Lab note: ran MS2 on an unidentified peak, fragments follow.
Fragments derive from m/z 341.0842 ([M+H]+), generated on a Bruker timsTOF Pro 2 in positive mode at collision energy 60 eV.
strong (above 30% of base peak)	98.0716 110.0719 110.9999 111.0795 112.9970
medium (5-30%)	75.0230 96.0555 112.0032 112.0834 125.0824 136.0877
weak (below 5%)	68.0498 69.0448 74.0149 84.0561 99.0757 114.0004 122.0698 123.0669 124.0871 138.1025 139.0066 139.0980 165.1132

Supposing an [M+H]+ ion, M works out to 341.0842 - 1.0073 = 340.0769 Da.
Taking C14H17ClN4O2S from the 106 candidates at 10 ppm (+2.5 ppm error, RDBE 8).
Annotated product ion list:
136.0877 C7H10N3+, loss of C7H8ClNO2S
125.0824 C5H9N4+, loss of C9H9ClO2S
110.9999 C6H4Cl+, loss of C8H14N4O2S
110.0719 C5H8N3+, loss of C9H10ClNO2S
98.0716 C4H8N3+, loss of C10H10ClNO2S
96.0555 C4H6N3+, loss of C10H12ClNO2S
75.0230 C6H3+, loss of C8H15ClN4O2S
Fragment-to-structure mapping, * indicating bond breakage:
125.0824 *N(*)Cc1nnc(C)n1C
110.9999 *c1cccc(Cl)c1
110.0719 *Cc1nnc(C)n1C
98.0716 *c1nnc(C)n1C
It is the C14H17ClN4O2S compound drawn as C=CCN(Cc1nnc(C)n1C)S(=O)(=O)c1cccc(Cl)c1.
